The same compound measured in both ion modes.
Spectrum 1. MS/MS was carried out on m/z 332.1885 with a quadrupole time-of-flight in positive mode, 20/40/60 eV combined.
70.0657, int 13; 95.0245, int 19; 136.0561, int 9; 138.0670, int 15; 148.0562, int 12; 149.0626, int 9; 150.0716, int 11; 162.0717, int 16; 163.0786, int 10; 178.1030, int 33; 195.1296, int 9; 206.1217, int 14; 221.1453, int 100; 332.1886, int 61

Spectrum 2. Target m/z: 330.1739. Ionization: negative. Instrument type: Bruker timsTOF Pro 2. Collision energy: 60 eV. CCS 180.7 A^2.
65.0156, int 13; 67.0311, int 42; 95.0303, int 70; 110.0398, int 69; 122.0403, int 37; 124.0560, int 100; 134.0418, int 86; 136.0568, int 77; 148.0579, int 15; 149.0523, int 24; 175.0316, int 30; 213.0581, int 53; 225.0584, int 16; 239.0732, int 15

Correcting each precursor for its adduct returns 331.1812 from 332.1885 as [M+H]+; 331.1812 from 330.1739 as [M-H]-.
formula: C17H22FN5O
fragments: from the [M+H]+ precursor, 221.1453 C13H18FN2+; 178.1030 C11H13FN+; 162.0717 C10H9FN+; 138.0670 C6H8N3O+; 95.0245 C4H3N2O+
smiles: CC(NC(=O)c1cc[nH]n1)c1cc(F)ccc1N1CCN(C)CC1
name: N-{1-[5-fluoro-2-(4-methylpiperazin-1-yl)phenyl]ethyl}-1H-pyrazole-3-carboxamide
